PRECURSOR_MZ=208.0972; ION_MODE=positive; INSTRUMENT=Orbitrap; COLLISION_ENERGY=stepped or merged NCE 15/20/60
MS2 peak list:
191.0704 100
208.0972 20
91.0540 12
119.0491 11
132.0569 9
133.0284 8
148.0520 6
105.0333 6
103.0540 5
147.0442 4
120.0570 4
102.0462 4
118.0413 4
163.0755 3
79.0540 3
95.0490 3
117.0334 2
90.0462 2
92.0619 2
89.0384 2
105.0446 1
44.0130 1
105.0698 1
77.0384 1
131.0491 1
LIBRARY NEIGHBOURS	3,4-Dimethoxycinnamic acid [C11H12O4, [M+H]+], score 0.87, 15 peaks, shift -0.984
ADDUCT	[M+H]+
FORMULA	C11H13NO3
FRAGMENTS	191.0704 C11H11O3+, 119.0491 C8H7O+, 91.0540 C7H7+
DIAGNOSTIC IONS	147.0442 = coumaroyl acylium; 91.0540 = benzyl/tropylium
RDBE	6
CLASS	Cinnamic acids and derivatives / Cinnamic acid amides
GROUPS	amide; methoxy; benzene ring
SMILES	COc1ccc(C=CC(N)=O)cc1OC
NAME	3,4-Dimethoxycinnamamide
